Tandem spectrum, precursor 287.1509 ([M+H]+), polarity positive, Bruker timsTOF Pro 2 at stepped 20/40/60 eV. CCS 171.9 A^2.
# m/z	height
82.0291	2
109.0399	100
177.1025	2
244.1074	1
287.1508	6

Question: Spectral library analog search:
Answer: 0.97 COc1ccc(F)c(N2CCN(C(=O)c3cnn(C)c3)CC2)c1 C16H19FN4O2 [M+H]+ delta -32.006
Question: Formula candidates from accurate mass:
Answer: C15H18N4O2 (+2.3 ppm), C11H23FO7 (+2.9 ppm), C8H15FN10O (+7.7 ppm), C12H22N4O2S (-9.5 ppm), C9H23ClN4O4 (+9.9 ppm); 23 CHNOPSFCl formulas within 10 ppm
Question: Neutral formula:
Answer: C15H18N4O2
Question: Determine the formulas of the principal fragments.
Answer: 109.0399 C5H5N2O+
Question: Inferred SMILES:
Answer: Cn1cc(C(=O)N2CCN(c3cccc(O)c3)CC2)cn1
